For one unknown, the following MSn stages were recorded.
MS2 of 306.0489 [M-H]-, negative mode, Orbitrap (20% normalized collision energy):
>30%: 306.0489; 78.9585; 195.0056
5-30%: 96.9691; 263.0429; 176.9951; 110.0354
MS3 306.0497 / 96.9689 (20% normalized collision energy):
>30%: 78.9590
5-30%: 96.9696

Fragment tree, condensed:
C9H13N3O7P-, minus C9H11N3O3 gives H2O4P-
FORMULA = C9H14N3O7P
CLASS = Nucleosides, nucleotides, and analogues / Pyrimidine nucleotides
SMILES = Nc1ccn(C2CC(O)C(COP(=O)(O)O)O2)c(=O)n1
NAME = [(2R,3S,5R)-3-hydroxy-5-(2-hydroxy-4-iminopyrimidin-1-yl)oxolan-2-yl]methyl dihydrogen phosphate
MAIN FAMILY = Enterobacteriaceae
